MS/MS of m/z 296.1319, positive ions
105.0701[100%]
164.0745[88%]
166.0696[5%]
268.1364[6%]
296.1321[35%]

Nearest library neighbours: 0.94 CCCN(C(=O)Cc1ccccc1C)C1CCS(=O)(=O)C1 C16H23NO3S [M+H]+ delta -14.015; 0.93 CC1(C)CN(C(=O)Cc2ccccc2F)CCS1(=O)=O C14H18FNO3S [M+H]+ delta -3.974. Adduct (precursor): [M+H]+. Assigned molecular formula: C15H21NO3S. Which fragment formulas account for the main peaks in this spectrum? 268.1364 C14H22NO2S+; 164.0745 C6H14NO2S+; 105.0701 C8H9+. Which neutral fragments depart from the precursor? CO (carbon monoxide) to 268.1364. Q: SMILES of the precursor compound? Cc1cccc(CC(=O)N2CCC(C)S(=O)(=O)CC2)c1. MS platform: Bruker timsTOF Pro 2. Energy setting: 20 eV. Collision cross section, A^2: 164.0.
